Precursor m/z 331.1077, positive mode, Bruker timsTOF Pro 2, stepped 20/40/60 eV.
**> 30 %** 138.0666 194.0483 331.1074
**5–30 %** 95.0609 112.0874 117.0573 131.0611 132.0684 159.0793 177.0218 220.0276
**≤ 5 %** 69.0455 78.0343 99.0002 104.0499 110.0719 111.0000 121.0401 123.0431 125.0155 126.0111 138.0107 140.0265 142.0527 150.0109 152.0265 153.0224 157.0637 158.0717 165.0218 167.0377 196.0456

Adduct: [M+H]+
Formula: C15H15ClN6O
Smiles: Cc1n[nH]c(C)c1NC(=O)Nc1ccn(-c2ccccc2Cl)n1
Name: 1-[1-(2-chlorophenyl)-1H-pyrazol-3-yl]-3-(3,5-dimethyl-1H-pyrazol-4-yl)urea
